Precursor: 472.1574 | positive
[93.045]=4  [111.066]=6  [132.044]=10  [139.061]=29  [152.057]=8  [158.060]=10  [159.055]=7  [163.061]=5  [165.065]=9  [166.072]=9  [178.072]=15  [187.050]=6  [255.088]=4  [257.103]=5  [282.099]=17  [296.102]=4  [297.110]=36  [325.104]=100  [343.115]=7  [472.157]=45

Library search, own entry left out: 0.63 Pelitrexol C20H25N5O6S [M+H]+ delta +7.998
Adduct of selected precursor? [M+H]+
Which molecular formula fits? C20H21N7O7
Label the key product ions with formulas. 325.104 C15H13N6O3+; 297.110 C14H13N6O2+; 282.099 C14H12N5O2+; 178.072 C7H8N5O+; 165.065 C6H7N5O+; 158.060 C10H8NO+; 139.061 C5H7N4O+; 132.044 C8H6NO+
Tentative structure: Nc1nc(=O)c2c([nH]1)NCC1CN(c3ccc(C(=O)NC(CCC(=O)O)C(=O)O)cc3)C(=O)N21
Which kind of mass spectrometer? Orbitrap ID-X
CE: NCE 20/45/60 merged
